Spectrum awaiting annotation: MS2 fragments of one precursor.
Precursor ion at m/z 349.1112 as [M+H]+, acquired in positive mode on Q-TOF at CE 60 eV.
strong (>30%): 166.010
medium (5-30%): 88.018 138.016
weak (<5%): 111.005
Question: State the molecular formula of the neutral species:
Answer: C16H14F2N4O3
Question: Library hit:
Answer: 3,5-difluoro-4-[(2R,4R)-4-methoxy-2-(3-methyl-1,2,4-oxadiazol-5-yl)pyrrolidine-1-carbonyl]benzonitrile
Question: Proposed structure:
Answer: COC1CC(c2nc(C)no2)N(C(=O)c2c(F)cc(C#N)cc2F)C1
